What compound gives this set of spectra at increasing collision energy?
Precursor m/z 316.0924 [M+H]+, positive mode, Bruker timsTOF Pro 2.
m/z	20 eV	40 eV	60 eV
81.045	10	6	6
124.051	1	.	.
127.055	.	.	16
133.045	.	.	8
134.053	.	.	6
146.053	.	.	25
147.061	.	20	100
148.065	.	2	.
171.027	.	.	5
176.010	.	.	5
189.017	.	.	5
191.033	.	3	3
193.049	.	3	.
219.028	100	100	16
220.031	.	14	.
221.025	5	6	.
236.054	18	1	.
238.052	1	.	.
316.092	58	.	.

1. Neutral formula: C16H14FN3OS
2. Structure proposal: c1cc(F)ccc1-c1cc(C(=O)NCc2ncc[nH]2)sc1C
3. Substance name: 4-(4-fluorophenyl)-N-[(1H-imidazol-2-yl)methyl]-5-methylthiophene-2-carboxamide
